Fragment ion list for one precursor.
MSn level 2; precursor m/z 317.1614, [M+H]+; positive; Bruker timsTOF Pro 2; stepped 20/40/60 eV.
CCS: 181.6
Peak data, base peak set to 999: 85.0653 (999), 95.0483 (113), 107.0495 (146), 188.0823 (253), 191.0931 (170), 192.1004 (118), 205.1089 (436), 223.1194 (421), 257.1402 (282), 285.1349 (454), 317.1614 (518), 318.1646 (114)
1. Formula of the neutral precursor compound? C16H20N4O3
2. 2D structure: COC1(C(=O)NCc2nc(COc3ccccc3)n[nH]2)CCC1
